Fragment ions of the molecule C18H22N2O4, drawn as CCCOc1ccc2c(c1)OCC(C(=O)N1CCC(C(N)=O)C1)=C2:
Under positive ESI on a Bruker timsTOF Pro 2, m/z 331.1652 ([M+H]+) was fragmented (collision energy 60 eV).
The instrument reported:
147.045 [100.0],
175.039 [45.9],
91.055 [27.6],
131.050 [18.7],
103.055 [15.2],
119.049 [9.0],
77.039 [7.0]
Collision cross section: 184.7
